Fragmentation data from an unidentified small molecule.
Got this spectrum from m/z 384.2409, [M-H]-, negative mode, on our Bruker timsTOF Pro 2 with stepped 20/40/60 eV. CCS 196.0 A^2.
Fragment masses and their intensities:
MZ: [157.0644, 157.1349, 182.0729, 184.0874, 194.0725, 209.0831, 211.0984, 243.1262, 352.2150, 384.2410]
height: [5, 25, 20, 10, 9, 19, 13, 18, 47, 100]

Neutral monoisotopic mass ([M-H]-): 384.2409 + 1.0073 = 385.2482 Da
Q: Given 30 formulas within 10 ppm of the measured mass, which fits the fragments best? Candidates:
C21H31N5O2 +1.0 ppm, 100%
C19H36N3O3P -3.3 ppm, 74%
C20H36ClN3O2 -3.7 ppm, 74%
C13H32FN7O5 +8.5 ppm, 63%
We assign C21H31N5O2, which fits the MS/MS peaks best (+1.0 ppm; RDBE = 9).
Interpretation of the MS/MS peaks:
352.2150 C20H26N5O-, loss of methanol (CH4O)
243.1262 C13H15N4O-, loss of C8H15NO
211.0984 C12H11N4-, loss of C9H19NO2
209.0831 C12H9N4-, loss of C9H21NO2
194.0725 C12H8N3-, loss of C9H22N2O2
184.0874 C11H10N3-, loss of C10H20N2O2
182.0729 C11H8N3-, loss of C10H22N2O2
157.1349 C8H17N2O-, loss of C13H13N3O
Each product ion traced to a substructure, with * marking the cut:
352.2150 *C1CC(c2nc(-c3cccnc3)c[nH]2)N(C(=O)C(CC)N(CC)CC)C1
243.1262 *N1CC(OC)CC1c1nc(-c2cccnc2)c[nH]1
211.0984 *C1CC(c2nc(-c3cccnc3)c[nH]2)N(*)C1
209.0831 *C1CC(c2nc(-c3cccnc3)c[nH]2)N(*)C1
The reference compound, CCC(C(=O)N1CC(OC)CC1c1nc(-c2cccnc2)c[nH]1)N(CC)CC, has the formula C21H31N5O2.
